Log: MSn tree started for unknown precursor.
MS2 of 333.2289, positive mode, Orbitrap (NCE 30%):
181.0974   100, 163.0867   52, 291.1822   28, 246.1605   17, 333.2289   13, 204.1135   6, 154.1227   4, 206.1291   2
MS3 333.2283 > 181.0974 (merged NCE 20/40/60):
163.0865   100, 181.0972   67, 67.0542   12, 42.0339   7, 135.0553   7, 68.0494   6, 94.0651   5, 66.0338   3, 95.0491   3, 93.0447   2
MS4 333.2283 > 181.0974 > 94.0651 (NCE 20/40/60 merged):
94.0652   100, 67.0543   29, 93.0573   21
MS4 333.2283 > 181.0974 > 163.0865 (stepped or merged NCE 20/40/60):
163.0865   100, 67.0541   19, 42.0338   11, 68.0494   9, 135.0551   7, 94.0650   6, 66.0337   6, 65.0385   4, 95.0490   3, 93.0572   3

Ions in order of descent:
C18H29N4O2+ -(C9H16N2)-> C9H13N2O2+ -(C3H5NO2)-> C6H8N+
C18H29N4O2+ -(C9H16N2)-> C9H13N2O2+ -(H2O)-> C9H11N2O+
Question: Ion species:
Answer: [M+H]+
Question: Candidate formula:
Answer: C18H28N4O2
Question: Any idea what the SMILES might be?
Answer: N1(C2CN(C(=O)c3nn(C)c4c3CCCC4)CC2C)CCOCC1
